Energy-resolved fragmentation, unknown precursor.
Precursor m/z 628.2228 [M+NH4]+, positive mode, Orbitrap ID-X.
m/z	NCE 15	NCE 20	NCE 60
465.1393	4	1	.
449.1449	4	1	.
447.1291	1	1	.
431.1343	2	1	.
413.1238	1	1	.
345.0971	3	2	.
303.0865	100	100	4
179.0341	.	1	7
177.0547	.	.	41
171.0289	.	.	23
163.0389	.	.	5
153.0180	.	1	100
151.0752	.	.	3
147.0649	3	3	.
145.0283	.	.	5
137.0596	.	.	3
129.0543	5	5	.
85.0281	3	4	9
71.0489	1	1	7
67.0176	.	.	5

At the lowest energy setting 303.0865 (C16H15O6+) is the base peak; at the highest, 153.0180 (C7H5O4+) is.
Fragments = 303.0865 C16H15O6+; 177.0547 C10H9O3+; 171.0289 C7H7O5+; 153.0180 C7H5O4+
Formula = C28H34O15
Class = Flavonoids / Flavonoid glycosides
Np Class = Shikimates and Phenylpropanoids; Flavonoids
Smiles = COc1ccc(C2CC(=O)c3c(O)cc(OC4OC(CO)C(O)C(O)C4OC4OC(C)C(O)C(O)C4O)cc3O2)cc1O
Name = Neohesperidin
